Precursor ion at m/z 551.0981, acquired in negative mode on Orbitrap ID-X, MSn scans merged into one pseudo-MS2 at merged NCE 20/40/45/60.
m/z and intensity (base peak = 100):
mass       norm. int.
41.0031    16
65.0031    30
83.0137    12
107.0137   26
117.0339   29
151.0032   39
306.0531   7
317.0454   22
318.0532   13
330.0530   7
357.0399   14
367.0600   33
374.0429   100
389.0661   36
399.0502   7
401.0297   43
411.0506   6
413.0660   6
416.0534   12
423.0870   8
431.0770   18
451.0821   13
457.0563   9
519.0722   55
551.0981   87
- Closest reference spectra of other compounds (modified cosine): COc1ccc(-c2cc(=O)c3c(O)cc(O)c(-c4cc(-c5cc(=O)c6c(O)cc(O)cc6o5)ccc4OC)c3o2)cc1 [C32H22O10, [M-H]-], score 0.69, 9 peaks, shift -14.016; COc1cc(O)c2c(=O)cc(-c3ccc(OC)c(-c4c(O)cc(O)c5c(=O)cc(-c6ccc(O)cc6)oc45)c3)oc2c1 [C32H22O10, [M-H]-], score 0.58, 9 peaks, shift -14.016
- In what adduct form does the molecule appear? [M-H]-
- Possible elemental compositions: C31H20O10 (-0.5 ppm), C30H21ClF4N2S (+0.7 ppm), C15H23ClF6N4O9 (-0.7 ppm), C16H32F3O11PS2 (-4.0 ppm), C18H23Cl2F5N6O4 (-4.4 ppm); 396 CHNOPSFCl formulas within 5 ppm
- What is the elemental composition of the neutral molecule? C31H20O10
- Indicative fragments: 151.0032 = flavonoid A-ring RDA ion (1,3A-)
- Chemotaxonomic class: Flavonoids
- NP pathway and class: Shikimates and Phenylpropanoids / Flavonoids
- Compound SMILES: COc1ccc(-c2cc(=O)c3c(O)cc(O)cc3o2)cc1-c1c(O)cc(O)c2c(=O)cc(-c3ccc(O)cc3)oc12
- Substance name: Bilobetin
- Family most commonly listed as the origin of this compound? Ginkgoaceae
